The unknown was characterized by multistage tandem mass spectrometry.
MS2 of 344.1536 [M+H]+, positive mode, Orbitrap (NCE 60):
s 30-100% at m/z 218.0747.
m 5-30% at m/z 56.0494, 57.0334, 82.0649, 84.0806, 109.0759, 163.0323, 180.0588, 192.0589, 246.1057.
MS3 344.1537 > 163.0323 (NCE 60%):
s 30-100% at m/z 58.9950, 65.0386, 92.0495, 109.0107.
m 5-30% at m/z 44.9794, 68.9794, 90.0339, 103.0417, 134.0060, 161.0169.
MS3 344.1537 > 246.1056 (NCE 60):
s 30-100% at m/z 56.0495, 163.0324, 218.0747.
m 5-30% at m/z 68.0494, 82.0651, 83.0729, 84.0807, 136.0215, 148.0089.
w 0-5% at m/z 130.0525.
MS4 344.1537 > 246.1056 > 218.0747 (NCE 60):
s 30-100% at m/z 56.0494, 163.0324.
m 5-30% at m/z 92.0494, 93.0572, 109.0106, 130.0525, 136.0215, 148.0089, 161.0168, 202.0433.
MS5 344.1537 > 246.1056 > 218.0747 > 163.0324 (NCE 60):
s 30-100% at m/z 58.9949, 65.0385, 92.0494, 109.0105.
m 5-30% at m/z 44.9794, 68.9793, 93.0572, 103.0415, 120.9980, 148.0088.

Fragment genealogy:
C17H22N5OS+ -(C9H15N3O)-> C8H7N2S+
C17H22N5OS+ -(C4H6N2O)-> C13H16N3S+ -(C2H4)-> C11H12N3S+ -(C3H5N)-> C8H7N2S+
Assigned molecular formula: C17H21N5OS
Canonical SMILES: CCc1nc(C2CCCCN2c2ncnc3sc(C)c(C)c23)no1
